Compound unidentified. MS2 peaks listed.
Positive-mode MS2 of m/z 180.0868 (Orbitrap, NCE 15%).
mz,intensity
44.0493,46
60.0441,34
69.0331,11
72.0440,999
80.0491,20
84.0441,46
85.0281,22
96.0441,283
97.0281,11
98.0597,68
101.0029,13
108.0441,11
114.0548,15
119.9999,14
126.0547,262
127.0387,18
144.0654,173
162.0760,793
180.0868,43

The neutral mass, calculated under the [M+H]+ assumption, is 180.0868 - 1.0073 = 179.0795 Da.
Formula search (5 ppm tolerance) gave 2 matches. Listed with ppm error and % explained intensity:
C6H13NO5 +0.8 ppm, 66%
C7H17NS2 -4.0 ppm, 2%
Note: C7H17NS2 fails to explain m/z 72.0440, but C6H13NO5 accounts for it as C3H6NO+.
In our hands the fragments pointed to C6H13NO5: +0.8 ppm, RDBE 1.
Reading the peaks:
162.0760 C6H12NO4+, loss of water (H2O)
144.0654 C6H10NO3+, loss of two waters (H4O2)
126.0547 C6H8NO2+, loss of H6O3
98.0597 C5H8NO+, loss of CH6O4
96.0441 C5H6NO+, loss of CH8O4
84.0441 C4H6NO+, loss of C2H8O4
72.0440 C3H6NO+, loss of C3H8O4
60.0441 C2H6NO+, loss of C4H8O4
44.0493 C2H6N+, loss of C4H8O5
How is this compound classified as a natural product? Carbohydrates > Aminosugars and aminoglycosides > Aminosugars
Annotated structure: D-Galactosamine (C6H13NO5), NC1C(O)OC(CO)C(O)C1O
